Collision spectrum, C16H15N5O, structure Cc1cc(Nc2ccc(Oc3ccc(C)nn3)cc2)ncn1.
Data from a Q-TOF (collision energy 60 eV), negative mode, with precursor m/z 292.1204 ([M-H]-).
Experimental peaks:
{109.040, 24} [C5H5N2O-]
{198.066, 100} [C11H8N3O-]
{199.085, 13}
{225.079, 11}
